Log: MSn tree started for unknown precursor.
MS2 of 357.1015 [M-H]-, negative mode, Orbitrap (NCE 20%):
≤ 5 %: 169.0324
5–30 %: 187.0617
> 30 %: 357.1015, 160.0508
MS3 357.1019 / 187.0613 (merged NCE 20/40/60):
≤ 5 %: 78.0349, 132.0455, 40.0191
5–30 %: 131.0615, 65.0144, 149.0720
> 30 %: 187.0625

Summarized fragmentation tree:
C17H17N4O3S-, minus C8H10O2S gives C9H7N4O-
{"formula": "C17H18N4O3S", "smiles": "CCc1ccccc1S(=O)(=O)N1CCc2nc3cc[nH]n3c(=O)c2C1"}
